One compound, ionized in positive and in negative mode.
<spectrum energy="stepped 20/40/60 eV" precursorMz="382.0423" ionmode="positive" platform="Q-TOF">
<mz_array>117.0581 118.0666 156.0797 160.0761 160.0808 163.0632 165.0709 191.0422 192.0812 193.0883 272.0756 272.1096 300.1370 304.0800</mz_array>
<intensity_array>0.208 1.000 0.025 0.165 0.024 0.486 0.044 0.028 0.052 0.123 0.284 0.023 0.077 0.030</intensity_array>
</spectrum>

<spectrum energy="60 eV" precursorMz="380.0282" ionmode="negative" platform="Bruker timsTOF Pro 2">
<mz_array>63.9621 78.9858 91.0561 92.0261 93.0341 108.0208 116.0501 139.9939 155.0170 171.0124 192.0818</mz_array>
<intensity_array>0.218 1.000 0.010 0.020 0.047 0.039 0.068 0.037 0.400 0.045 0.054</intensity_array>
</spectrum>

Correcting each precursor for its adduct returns 381.0350 from 382.0423 as [M+H]+, 381.0355 from 380.0282 as [M-H]-.
Neutral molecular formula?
C16H15NO6S2
Can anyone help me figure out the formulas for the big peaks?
from the [M-H]- precursor, 155.0170 C7H7O2S-; 139.9939 C6H4O2S-; 116.0501 C8H6N-; 78.9858 CH3O2S-; 63.9621 O2S-
Translate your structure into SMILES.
CS(=O)(=O)c1ccccc1S(=O)(=O)N1c2ccccc2CC1C(=O)O
